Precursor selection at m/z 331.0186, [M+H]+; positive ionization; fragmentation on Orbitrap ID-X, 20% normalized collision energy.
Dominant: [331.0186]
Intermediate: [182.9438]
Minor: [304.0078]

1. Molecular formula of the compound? C14H11BrN4O
2. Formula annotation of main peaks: 182.9438 C7H4BrO+
3. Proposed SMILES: Cc1cc2ncc(NC(=O)c3cccc(Br)c3)cn2n1
